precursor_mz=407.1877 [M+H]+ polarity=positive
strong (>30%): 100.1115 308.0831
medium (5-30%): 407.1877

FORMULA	C23H23FN4O2
FRAGMENTS	308.0831 C17H11FN3O2+, 100.1115 C6H14N+
SMILES	O=C(Nc1c(C(=O)N2CCCCCC2)cnn1-c1ccccc1)c1cccc(F)c1
NAME	N-[4-(azepan-1-ylcarbonyl)-1-phenyl-1H-pyrazol-5-yl]-3-fluorobenzamide
INSTRUMENT	Orbitrap ID-X
COLLISION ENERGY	NCE 20%
